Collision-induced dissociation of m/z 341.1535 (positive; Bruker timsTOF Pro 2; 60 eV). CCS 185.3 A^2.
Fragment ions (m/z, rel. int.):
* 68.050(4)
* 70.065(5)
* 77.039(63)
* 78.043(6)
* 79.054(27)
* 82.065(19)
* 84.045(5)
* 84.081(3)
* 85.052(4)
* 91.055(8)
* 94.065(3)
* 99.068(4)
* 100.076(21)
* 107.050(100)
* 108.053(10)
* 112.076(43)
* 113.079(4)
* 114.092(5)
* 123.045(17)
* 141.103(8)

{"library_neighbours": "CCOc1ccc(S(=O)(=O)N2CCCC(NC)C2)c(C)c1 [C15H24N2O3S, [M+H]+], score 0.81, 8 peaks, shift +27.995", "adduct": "[M+H]+", "formula": "C16H24N2O4S", "fragments": "141.103 C7H13N2O+, 112.076 C6H10NO+, 107.050 C7H7O+, 100.076 C5H10NO+, 91.055 C7H7+, 82.065 C5H8N+, 79.054 C6H7+, 77.039 C6H5+", "name": "(4aS,7aR)-6-(4-ethoxy-2-methylbenzenesulfonyl)-4-methyl-octahydropyrrolo[3,4-b][1,4]oxazine", "smiles": "CCOc1ccc(S(=O)(=O)N2CC3OCCN(C)C3C2)c(C)c1"}
